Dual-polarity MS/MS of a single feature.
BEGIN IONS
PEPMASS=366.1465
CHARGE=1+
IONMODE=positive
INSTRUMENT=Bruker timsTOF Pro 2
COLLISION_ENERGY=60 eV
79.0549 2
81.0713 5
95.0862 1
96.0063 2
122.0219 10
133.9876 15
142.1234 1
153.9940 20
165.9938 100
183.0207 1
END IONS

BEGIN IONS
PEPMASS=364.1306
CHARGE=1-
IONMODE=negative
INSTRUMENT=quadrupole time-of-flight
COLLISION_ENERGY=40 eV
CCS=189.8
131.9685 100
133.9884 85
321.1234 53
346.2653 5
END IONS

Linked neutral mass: 365.1392 from 366.1465 as [M+H]+, 365.1379 from 364.1306 as [M-H]-
Q: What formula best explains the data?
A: C15H22F3N3O2S
Q: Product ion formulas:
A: from the [M-H]- precursor, 321.1234 C14H20F3N2OS-, 133.9884 C4H2F2NS-
Q: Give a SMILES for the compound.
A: CC(C)C1OCCCC1CNC(=O)NCc1nc(C(F)(F)F)cs1
